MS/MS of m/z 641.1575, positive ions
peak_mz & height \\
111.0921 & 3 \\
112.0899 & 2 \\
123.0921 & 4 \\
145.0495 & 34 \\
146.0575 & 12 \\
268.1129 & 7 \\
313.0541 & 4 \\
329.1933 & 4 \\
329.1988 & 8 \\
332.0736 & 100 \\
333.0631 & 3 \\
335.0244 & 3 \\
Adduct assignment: [2M+Na]+. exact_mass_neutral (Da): 309.0835. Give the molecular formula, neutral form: C15H16FNO3S. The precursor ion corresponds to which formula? C30H32F2N2NaO6S2+. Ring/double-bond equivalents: 8. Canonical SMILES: CC(c1ccccc1F)S(=O)(=O)Cc1ccn(C)c(=O)c1. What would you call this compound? 4-{[1-(2-fluorophenyl)ethanesulfonyl]methyl}-1-methyl-1,2-dihydropyridin-2-one. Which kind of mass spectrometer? Bruker timsTOF Pro 2. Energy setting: 20/40/60 eV combined. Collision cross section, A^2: 240.0.
